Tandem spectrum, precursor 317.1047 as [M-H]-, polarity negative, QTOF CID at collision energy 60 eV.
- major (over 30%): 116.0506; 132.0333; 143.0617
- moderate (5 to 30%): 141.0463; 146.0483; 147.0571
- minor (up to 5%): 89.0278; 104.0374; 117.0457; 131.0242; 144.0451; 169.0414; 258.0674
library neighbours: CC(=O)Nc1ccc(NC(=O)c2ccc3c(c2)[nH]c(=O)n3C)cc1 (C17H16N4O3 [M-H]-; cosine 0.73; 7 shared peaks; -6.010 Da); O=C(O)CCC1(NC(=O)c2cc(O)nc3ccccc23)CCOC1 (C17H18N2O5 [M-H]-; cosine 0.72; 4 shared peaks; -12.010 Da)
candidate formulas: C18H14N4O2 (+0.9 ppm), C9H20ClFN4O5 (+4.2 ppm), C13H14F4N4O (+5.0 ppm), C10H21ClF2N4OS (+8.5 ppm), C11H23FO7S (-9.0 ppm); 60 CHNOPSFCl formulas within 10 ppm
formula: C18H14N4O2
smiles: Cn1c(=O)[nH]c2ccc(C(=O)Nc3cnc4ccccc4c3)cc21
